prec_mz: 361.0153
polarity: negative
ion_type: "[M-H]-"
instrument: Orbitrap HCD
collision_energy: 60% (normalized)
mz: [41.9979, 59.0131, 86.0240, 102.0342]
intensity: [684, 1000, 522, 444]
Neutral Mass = 362.0225
Formula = C17H12Cl2N2O3
Rdbe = 12
Smiles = O=C1Nc2ccc(Cl)cc2C(c2ccccc2Cl)=NC1OC(C)=O
Name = Lorazepam acetate
